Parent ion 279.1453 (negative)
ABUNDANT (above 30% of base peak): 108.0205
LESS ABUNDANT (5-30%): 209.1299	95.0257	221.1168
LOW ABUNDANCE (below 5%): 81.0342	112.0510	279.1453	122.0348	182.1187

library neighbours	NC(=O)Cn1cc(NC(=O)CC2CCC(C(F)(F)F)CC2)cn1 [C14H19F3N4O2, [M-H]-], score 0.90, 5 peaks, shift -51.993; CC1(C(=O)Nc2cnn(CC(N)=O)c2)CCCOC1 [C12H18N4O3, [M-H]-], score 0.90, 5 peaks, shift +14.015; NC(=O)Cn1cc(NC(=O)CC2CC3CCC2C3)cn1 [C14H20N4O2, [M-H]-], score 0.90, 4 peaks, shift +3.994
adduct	[M-H]-
formula	C13H20N4O3
smiles	CCC1OCCCC1C(=O)Nc1cnn(CC(N)=O)c1
instrument	Bruker timsTOF Pro 2
collision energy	40 eV
ccs	170.1
